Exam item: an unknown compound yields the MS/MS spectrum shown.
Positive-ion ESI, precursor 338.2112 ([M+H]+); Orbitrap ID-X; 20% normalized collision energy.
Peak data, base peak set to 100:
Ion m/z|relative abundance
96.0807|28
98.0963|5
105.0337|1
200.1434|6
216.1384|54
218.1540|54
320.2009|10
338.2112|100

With [M+H]+ as the ion type, we get M = 338.2112 - 1.0073 = 337.2039.
Formula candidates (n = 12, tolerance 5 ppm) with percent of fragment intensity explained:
C12H25F2N7O2 +0.4 ppm, 99%
C22H27NO2 -0.8 ppm, 100%
C13H29FN5O2P -1.1 ppm, 99%
C17H28ClN5 +1.8 ppm, 94%
Looks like C22H27NO2 is the answer: fragments fit, -0.8 ppm, RDBE 10.
Diagnostic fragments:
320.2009 C22H26NO+, loss of water (H2O)
218.1540 C14H20NO+, loss of C8H8O
216.1384 C14H18NO+, loss of C8H10O
200.1434 C14H18N+, loss of C8H10O2
96.0807 C6H10N+, loss of C16H18O2
Explained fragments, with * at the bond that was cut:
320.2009 *C(CC1CCCC(CC(=O)c2ccccc2)N1C)c1ccccc1
218.1540 *C1CCCC(CC(O)c2ccccc2)N1C
216.1384 *C1CCCC(CC(=O)c2ccccc2)N1C
200.1434 *C(CC1CCCC(*)N1C)c1ccccc1
NP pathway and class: Alkaloids > Lysine alkaloids
Q: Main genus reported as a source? Lobelia
Annotated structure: lobeline (C22H27NO2), CN1C(CC(=O)c2ccccc2)CCCC1CC(O)c1ccccc1
